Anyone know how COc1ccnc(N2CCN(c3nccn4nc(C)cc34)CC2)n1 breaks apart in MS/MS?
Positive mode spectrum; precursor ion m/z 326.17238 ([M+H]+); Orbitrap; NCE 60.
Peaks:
| mass/charge | Intensity % |
| :--- | :--- |
| 175.09757 | 100 |
| 152.08144 | 41 |
| 95.05995 | 15 |
| 134.07088 | 11 |
| 109.03921 | 11 |
| 178.09731 | 9 |
| 201.11324 | 9 |
| 147.06621 | 7 |
| 83.05997 | 7 |
| 120.05515 | 6 |
| 107.05993 | 6 |
| 96.04395 | 6 |
| 124.08640 | 5 |
| 132.05528 | 5 |
| 148.08658 | 5 |
| 56.04919 | 5 |
